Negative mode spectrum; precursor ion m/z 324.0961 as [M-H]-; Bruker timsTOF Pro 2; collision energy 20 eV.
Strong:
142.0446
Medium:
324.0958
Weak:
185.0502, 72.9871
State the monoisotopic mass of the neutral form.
325.1031
Give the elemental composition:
C13H19N5OS2
Functional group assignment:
urea, thiazole
Proposed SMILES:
CCCc1nnc(NC(=O)NCC(C)c2ncc(C)s2)s1
